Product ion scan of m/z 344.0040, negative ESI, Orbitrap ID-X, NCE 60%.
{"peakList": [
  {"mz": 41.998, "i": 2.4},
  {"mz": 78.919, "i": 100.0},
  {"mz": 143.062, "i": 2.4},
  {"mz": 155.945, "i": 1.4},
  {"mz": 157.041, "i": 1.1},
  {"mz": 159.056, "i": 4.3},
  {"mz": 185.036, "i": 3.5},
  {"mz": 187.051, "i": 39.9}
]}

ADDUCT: [M-H]-
FORMULA: C15H12BrN3O2
FRAGMENTS: 187.051 C10H7N2O2-, 159.056 C9H7N2O-, 78.919 Br-
SMILES: O=C1CCc2cc(NC(=O)c3cncc(Br)c3)ccc2N1
NAME: 5-BROMO-N-(2-OXO-1,2,3,4-TETRAHYDROQUINOLIN-6-YL)PYRIDINE-3-CARBOXAMIDE
